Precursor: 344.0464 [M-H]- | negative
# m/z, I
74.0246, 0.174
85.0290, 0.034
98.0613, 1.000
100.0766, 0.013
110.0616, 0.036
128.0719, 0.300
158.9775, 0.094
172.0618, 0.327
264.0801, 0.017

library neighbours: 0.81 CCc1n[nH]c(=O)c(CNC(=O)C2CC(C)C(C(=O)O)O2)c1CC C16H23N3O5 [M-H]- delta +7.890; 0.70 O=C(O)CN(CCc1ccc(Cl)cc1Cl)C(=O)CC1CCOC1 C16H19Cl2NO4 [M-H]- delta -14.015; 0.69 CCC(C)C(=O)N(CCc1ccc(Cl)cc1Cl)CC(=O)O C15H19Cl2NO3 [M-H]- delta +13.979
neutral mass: 345.0535
candidate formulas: C15H17Cl2NO4 (+0.6 ppm), C13H9FN7O2P (-0.8 ppm), C12H13FN3O6P (+3.1 ppm), C10H11N5O9 (-5.8 ppm); 106 CHNOPSFCl formulas within 10 ppm
formula: C15H17Cl2NO4
diagnostic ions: 74.0246 = glycinate
smiles: O=C(O)CN(CCc1ccc(Cl)cc1Cl)C(=O)C1CCOC1
instrument: Bruker timsTOF Pro 2
collision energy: 40 eV
ccs: 176.8
